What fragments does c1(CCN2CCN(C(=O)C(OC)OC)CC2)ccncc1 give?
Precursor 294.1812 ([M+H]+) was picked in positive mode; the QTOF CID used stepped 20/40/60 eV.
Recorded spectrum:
262.1551 (2) <C14H20N3O2+>
234.1606 (6) <C13H20N3O+>
201.1240 (100) <C9H17N2O3+>
169.0975 (77) <C8H13N2O2+>
141.1029 (3) <C7H13N2O+>
109.0766 (4) <C6H9N2+>
106.0658 (4) <C7H8N+>
97.0767 (18) <C5H9N2+>
83.0611 (3) <C4H7N2+>
75.0448 (28) <C3H7O2+>
